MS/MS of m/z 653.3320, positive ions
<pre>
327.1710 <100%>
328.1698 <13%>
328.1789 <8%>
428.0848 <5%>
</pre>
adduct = [2M+H]+
formula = C19H22N2O3
instrument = Bruker timsTOF Pro 2
collision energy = 20 eV
ccs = 245.6
